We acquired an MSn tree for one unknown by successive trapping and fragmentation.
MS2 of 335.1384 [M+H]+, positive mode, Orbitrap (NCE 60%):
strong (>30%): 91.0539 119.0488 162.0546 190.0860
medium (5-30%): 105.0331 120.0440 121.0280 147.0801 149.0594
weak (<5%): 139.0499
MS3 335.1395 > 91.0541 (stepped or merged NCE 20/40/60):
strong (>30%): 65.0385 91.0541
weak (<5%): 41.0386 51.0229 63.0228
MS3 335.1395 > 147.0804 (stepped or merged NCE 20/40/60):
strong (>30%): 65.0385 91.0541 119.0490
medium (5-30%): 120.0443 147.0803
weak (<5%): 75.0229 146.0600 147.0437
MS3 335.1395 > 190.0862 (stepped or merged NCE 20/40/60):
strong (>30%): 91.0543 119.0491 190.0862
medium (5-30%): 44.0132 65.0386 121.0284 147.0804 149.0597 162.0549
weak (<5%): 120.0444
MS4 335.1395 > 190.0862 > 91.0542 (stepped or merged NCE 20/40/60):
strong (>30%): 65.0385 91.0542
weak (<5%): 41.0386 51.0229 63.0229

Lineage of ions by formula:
C20H19N2O3+ -(C13H12N2O3)-> C7H7+
Question: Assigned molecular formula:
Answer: C20H18N2O3
Question: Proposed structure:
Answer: CCOc1ccc(-c2cc(=O)n(CC(=O)c3ccccc3)cn2)cc1
